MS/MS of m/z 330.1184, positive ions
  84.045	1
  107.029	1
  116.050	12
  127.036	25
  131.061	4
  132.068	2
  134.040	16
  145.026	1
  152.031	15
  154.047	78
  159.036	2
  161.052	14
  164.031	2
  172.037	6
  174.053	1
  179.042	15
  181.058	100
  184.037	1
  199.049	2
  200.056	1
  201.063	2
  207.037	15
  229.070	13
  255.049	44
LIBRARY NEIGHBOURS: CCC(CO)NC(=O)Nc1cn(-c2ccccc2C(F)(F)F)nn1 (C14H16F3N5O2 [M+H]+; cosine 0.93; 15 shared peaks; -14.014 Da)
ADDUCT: [M+H]+
CANDIDATE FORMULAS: C17H22Cl2FN (-0.6 ppm), C13H14F3N5O2 (+3.5 ppm), C10H18F3N5O2S (-6.7 ppm); 52 CHNOPSFCl formulas within 10 ppm
FORMULA: C13H14F3N5O2
PRECURSOR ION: C13H15F3N5O2+
FRAGMENTS: 255.049 C10H6F3N4O+; 229.070 C9H8F3N4+; 127.036 C7H5F2+
SMILES: CC(O)CNC(=O)Nc1cn(-c2ccccc2C(F)(F)F)nn1
INSTRUMENT: Bruker timsTOF Pro 2
COLLISION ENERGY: 40 eV
CCS: 169.8
